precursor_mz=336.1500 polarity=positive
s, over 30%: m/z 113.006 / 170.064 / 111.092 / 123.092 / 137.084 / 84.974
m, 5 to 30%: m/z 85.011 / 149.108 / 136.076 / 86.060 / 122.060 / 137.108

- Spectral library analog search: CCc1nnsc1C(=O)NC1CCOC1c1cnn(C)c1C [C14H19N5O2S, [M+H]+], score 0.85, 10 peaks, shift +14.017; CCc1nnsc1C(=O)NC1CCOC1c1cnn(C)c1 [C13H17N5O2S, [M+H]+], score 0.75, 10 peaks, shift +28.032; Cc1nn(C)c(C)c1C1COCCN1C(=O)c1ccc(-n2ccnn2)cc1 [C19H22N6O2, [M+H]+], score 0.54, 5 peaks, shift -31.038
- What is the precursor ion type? [M+H]+
- Which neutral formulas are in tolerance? C15H18F5N3 (+1.9 ppm), C15H21N5O2S (+3.4 ppm), C12H17N9O3 (-8.1 ppm), C12H22F5N3S (-8.2 ppm); 45 CHNOPSFCl formulas within 10 ppm
- What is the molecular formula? C15H21N5O2S
- Tentative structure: CCc1nnsc1C(=O)NC1CCOC1c1c(C)nn(C)c1C
- Which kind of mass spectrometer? Bruker timsTOF Pro 2
- Collision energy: 40 eV
- CCS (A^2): 181.5
